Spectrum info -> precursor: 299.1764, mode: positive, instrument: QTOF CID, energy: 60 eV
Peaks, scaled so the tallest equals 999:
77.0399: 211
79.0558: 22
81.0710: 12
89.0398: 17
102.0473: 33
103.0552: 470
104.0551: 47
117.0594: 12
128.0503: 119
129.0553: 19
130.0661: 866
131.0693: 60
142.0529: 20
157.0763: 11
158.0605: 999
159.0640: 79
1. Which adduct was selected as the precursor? [M+H]+
2. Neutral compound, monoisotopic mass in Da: 298.1681
3. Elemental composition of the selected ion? C18H23N2O2+
4. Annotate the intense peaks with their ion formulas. 158.0605 C10H8NO+, 130.0661 C9H8N+, 128.0503 C9H6N+, 77.0399 C6H5+
5. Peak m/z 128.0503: C9H6N+
6. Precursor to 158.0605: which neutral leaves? C8H15NO
7. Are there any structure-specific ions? 130.0661 = indolylmethyl (quinolinium), 77.0399 = phenyl
8. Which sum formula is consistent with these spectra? C18H22N2O2
9. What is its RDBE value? 9
10. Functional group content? amide, benzene ring, indole, morpholine
11. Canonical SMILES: Cn1cc(C(=O)N2CCOCC2C2CCC2)c2ccccc21
12. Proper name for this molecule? 3-(3-cyclobutylmorpholine-4-carbonyl)-1-methyl-1H-indole
